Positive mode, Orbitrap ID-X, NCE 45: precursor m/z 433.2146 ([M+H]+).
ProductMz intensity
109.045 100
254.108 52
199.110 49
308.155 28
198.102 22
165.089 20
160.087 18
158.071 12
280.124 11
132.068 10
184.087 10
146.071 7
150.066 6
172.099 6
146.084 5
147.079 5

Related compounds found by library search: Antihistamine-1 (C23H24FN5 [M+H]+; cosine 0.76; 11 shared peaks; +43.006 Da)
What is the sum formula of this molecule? C24H25FN6O
Which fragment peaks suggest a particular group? 109.045 = fluorobenzyl
Identity: Mizolastine
What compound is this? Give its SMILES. C1CN(c2nc3ccccc3n2Cc2ccc(F)cc2)CCC1N(C)c1nccc(=O)[nH]1
